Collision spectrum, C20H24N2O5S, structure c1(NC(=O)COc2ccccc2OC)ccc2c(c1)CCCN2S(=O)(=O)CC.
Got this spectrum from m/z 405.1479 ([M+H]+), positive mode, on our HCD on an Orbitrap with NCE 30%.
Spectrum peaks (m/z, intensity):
strong (>30%): 311.139 [C18H19N2O3+] 253.100 [C12H17N2O2S+] 161.107 [C10H13N2+] 187.086 [C11H11N2O+] 189.102 [C11H13N2O+]
medium (5-30%): 137.060 [C8H9O2+] 160.099 [C10H12N2+] 159.092 [C10H11N2+] 147.092 [C9H11N2+] 125.059 [C7H9O2+] 188.094 [C11H12N2O+] 122.036 [C7H6O2+]
